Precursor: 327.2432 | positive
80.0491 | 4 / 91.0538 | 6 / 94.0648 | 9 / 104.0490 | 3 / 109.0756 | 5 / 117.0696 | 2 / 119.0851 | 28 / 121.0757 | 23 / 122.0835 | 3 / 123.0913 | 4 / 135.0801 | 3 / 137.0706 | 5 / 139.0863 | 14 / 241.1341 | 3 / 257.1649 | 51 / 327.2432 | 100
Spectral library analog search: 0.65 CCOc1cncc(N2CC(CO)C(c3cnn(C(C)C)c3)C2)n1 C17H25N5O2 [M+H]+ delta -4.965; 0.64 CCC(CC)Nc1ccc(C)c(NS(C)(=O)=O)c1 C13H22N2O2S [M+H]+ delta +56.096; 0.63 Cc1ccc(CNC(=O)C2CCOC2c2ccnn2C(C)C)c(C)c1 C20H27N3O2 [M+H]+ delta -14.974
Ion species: [M+H]+
Which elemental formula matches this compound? C21H30N2O
Exercise: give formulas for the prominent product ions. 257.1649 C16H21N2O+; 139.0863 C7H11N2O+; 137.0706 C7H9N2O+; 121.0757 C7H9N2+; 119.0851 C9H11+; 109.0756 C6H9N2+; 94.0648 C6H8N+; 91.0538 C7H7+
Compound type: Organic oxygen compounds > Organooxygen compounds > Ethers
Can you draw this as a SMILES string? CCC(CC)Nc1cc(C)nc(Oc2c(C)cc(C)cc2C)c1C
Instrument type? Orbitrap ID-X
CE: merged NCE 20/60
